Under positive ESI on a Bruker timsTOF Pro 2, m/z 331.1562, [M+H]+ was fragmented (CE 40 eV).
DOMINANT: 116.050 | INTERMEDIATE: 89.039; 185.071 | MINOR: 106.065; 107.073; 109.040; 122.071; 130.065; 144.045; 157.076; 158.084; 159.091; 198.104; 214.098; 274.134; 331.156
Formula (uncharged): C20H18N4O
SMILES: c1c(C(=O)N(C)Cc2cccc(C#N)c2)nn(-c2ccccc2)c1C
